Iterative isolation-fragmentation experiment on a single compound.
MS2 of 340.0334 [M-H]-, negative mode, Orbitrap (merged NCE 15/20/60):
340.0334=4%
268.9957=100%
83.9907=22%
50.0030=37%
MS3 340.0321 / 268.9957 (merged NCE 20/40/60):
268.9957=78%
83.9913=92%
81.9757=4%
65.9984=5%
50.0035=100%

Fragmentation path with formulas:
C14H12ClFN3O2S-, minus C3H5NO gives C11H7ClFN2OS-
- Based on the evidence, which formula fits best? C14H13ClFN3O2S
- Annotated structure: CCNC(=O)c1nc(C(=O)NCc2ccc(F)c(Cl)c2)cs1
